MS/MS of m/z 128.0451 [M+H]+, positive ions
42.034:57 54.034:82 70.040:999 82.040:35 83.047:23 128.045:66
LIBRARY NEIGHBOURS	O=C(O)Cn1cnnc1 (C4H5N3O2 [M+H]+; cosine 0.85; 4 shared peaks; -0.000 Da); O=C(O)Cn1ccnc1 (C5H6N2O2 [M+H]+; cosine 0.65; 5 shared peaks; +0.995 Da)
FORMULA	C4H5N3O2
FRAGMENTS	82.040 C3H4N3+; 70.040 C2H4N3+
SMILES	O=C(O)Cn1ccnn1
INSTRUMENT	Orbitrap ID-X
COLLISION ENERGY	NCE 45
